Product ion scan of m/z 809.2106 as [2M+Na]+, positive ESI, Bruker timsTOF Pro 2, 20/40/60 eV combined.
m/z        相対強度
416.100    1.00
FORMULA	C19H15F4N3O2
